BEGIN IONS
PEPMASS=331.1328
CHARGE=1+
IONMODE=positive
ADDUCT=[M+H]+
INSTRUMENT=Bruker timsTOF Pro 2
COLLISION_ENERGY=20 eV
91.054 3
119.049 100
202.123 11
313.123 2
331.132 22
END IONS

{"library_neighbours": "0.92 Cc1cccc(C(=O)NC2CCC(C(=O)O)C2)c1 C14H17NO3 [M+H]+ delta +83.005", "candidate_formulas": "C14H19F5O3 (+0.3 ppm), C20H20F2S (+0.4 ppm), C17H19ClN4O (+2.4 ppm), C13H25Cl2FN2O2 (-6.6 ppm); 64 CHNOPSFCl formulas within 10 ppm", "formula": "C17H19ClN4O", "fragments": "202.123 C13H16NO+; 119.049 C8H7O+; 91.054 C7H7+", "name": "5-chloro-N-[1-(4-methylbenzoyl)piperidin-4-yl]pyrimidin-2-amine", "smiles": "C1CN(C(=O)c2ccc(C)cc2)CCC1Nc1ncc(Cl)cn1"}
